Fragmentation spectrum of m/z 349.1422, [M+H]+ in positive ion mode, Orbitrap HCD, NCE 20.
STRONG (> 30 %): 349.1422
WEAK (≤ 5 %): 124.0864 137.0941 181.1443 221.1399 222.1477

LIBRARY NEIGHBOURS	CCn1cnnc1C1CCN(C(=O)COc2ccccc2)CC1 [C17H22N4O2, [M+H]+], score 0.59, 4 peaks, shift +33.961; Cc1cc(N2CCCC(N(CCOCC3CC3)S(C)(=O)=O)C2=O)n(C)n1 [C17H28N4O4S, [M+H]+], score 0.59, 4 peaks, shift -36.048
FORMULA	C17H21ClN4O2
SMILES	CCn1ccnc1N1CCN(C(=O)COc2ccc(Cl)cc2)CC1
